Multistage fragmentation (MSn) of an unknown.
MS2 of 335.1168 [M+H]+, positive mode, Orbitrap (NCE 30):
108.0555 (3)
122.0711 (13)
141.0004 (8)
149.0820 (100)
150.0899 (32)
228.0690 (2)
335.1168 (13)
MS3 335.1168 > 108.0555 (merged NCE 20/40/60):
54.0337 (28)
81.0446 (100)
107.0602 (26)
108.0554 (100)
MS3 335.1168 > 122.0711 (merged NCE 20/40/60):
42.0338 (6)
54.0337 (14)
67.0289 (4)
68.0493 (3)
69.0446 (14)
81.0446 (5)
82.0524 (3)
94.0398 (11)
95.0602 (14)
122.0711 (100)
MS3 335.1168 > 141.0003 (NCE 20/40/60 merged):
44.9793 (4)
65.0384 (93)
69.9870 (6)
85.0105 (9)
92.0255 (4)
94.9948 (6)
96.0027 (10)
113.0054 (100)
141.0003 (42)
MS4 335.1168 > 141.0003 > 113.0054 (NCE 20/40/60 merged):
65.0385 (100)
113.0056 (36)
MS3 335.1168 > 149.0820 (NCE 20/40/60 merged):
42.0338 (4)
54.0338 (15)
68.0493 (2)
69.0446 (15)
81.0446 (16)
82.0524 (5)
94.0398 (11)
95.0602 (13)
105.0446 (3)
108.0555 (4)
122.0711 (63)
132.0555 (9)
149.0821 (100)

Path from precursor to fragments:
C15H19N4O3S+ -(C10H13NO3S)-> C5H6N3+
C15H19N4O3S+ -(C9H11NO3S)-> C6H8N3+
C15H19N4O3S+ -(C9H14N4O)-> C6H5O2S+ -(CO)-> C5H5OS+
C15H19N4O3S+ -(C8H10O3S)-> C7H9N4+
1. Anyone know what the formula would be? C15H18N4O3S
2. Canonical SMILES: CCOc1ccccc1S(=O)(=O)NCCn1ccn2nccc12
